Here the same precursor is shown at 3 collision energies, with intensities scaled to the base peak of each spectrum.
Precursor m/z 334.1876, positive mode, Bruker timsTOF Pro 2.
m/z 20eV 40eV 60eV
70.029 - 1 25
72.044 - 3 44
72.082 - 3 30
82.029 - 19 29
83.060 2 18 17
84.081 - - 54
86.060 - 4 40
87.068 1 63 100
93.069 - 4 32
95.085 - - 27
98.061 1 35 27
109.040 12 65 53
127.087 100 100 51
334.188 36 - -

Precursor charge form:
[M+H]+
Identify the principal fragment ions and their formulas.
127.087 C6H11N2O+; 109.040 C5H5N2O+; 98.061 C5H8NO+; 84.081 C5H10N+; 83.060 C4H7N2+; 82.029 C4H4NO+; 72.082 C4H10N+; 70.029 C3H4NO+
From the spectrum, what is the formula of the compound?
C16H23N5O3
Which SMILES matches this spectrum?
CC(C)C(NC(=O)c1cc(CN(C)C)on1)c1nc(C2CC2)no1
